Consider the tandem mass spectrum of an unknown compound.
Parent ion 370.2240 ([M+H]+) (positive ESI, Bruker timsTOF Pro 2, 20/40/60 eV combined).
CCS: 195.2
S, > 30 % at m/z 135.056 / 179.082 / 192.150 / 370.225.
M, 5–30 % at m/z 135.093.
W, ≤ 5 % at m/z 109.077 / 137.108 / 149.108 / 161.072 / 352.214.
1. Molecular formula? C20H27N5O2
2. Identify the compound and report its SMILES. C(=O)(c1n[nH]c2c1CC(C)OC2C)N1CCC(c2cnc(N)cc2C)CC1
